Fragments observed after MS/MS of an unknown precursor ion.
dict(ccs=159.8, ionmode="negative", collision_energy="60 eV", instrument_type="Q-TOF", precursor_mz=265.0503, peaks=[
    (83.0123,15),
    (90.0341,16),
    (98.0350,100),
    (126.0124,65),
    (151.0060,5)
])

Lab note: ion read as [M-H]-, so M = 265.0503 + 1.0073 = 266.0576 Da.
Accurate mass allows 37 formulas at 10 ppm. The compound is C11H11ClN4O2 (+2.0 ppm, 8 rings plus double bonds).
Fragment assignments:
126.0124 C6H5ClN-, loss of C5H5N3O2
98.0350 C3H4N3O-, loss of C8H6ClNO
90.0341 C6H4N-, loss of C5H6ClN3O2
Everything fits Cn1ncn(CC(=O)Nc2cccc(Cl)c2)c1=O, a C11H11ClN4O2 molecule.
